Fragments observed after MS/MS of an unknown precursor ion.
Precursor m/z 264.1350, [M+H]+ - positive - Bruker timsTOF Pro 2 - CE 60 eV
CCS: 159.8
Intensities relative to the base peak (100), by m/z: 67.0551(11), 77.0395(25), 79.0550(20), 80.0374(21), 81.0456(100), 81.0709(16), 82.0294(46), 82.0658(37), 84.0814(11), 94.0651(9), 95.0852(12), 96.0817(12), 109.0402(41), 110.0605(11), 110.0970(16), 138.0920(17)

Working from [M+H]+: M = 264.1350 - 1.0073 = 263.1277 Da.
Of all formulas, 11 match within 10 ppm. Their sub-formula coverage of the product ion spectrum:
C13H17N3O3 +2.8 ppm, 100%
C11H14FN7 -6.6 ppm, 89%
C7H18N7O2P +6.7 ppm, 100%
Tie-break: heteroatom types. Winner C13H17N3O3 (+2.8 ppm, RDBE 7); runner-up C7H18N7O2P needs more element kinds.
Fragment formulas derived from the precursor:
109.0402 C5H5N2O+, loss of C8H13NO2
82.0658 C5H8N+, loss of C8H10N2O3
82.0294 C4H4NO+, loss of C9H14N2O2
81.0456 C4H5N2+, loss of C9H13NO3
77.0395 C6H5+, loss of C7H13N3O3
Answer: 3-[1-(pyridazine-4-carbonyl)piperidin-2-yl]propanoic acid; C13H17N3O3; O=C(O)CCC1CCCCN1C(=O)c1ccnnc1
